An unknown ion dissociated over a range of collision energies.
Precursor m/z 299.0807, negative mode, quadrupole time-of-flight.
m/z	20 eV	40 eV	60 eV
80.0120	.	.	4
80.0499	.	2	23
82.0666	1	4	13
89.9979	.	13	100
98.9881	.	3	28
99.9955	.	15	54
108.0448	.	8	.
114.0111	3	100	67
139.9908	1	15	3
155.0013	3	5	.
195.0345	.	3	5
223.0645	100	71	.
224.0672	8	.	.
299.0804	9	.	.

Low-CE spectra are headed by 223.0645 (C11H12ClN2O-); high-CE spectra are headed by 89.9979 (C5NO-).
Adduct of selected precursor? [M-H]-. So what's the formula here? C13H17ClN2O4. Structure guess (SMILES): OC(=O)C1(COC)CCCN1C(=O)c1cc(Cl)cn1C.
